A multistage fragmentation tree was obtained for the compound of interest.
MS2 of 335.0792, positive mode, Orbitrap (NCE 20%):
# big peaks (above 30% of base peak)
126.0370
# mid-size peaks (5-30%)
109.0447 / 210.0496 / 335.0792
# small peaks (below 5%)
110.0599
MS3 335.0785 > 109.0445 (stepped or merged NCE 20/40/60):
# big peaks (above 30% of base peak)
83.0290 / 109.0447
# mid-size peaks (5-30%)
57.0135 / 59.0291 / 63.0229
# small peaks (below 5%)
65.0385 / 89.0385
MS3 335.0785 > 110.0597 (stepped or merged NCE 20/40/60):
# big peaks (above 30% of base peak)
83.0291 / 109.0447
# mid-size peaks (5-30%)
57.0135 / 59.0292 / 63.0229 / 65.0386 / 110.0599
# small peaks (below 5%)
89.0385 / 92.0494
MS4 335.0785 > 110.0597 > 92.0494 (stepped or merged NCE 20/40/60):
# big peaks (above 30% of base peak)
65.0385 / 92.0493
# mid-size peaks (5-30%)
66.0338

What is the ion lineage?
C15H16FN4S2+ -(C8H10N4S2)-> C7H6F+
Ionized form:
[M+H]+
Formula:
C15H15FN4S2
Inferred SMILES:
Cc1ccsc1CNn1cnnc1SCc1ccccc1F
Name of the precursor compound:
3-[(2-fluorobenzyl)sulfanyl]-N-[(3-methylthiophen-2-yl)methyl]-4H-1,2,4-triazol-4-amine
